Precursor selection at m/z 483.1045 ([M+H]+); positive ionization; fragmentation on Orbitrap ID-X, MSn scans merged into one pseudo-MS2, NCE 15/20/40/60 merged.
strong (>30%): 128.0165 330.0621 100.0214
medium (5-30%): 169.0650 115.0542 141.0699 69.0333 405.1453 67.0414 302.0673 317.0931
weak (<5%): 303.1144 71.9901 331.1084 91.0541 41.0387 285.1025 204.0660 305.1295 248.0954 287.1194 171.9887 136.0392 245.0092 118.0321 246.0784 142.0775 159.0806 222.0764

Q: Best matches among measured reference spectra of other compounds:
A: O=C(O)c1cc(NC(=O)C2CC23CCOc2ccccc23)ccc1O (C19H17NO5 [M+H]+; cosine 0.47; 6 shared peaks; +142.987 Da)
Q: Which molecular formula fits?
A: C24H22N2O5S2
Q: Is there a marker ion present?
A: 91.0541 = benzyl/tropylium
Q: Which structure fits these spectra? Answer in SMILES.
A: CC(=Cc1ccccc1)C=C1SC(=S)N(CCCC(=O)Nc2ccc(C(=O)O)c(O)c2)C1=O
